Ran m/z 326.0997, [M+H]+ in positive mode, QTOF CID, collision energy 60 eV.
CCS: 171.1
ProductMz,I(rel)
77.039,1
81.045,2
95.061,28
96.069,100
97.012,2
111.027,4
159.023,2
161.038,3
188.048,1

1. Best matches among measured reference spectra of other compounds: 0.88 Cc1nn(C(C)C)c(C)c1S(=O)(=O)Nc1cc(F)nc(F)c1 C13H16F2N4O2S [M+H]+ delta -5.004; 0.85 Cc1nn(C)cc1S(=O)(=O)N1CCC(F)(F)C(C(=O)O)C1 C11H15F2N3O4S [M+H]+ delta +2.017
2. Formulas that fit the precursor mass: C14H19N3O2S2 (+1.7 ppm), C16H17F2NO2S (-7.3 ppm), C12H10F3N7O (+7.8 ppm); 61 CHNOPSFCl formulas within 10 ppm
3. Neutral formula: C14H19N3O2S2
4. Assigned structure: CCC1c2ccsc2CCN1S(=O)(=O)c1cnn(C)c1C
5. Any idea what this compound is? 4-({4-ethyl-4H,5H,6H,7H-thieno[3,2-c]pyridin-5-yl}sulfonyl)-1,5-dimethyl-1H-pyrazole
